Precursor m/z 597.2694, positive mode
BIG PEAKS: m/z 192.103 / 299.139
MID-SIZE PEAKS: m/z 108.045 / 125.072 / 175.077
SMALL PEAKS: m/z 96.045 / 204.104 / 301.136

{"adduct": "[2M+H]+", "neutral_mass": "298.1317", "formula": "C17H18N2O3", "fragments": "299.139 C17H19N2O3+; 192.103 C11H14NO2+; 175.077 C11H11O2+; 125.072 C6H9N2O+; 108.045 C6H6NO+", "groups": "amide; phenol; benzene ring; pyridine", "smiles": "c1(C(=O)NCc2ccc(O)nc2)ccc2c(c1O)CCCC2", "instrument": "Bruker timsTOF Pro 2", "collision_energy": "20/40/60 eV combined", "ccs": "254.4"}
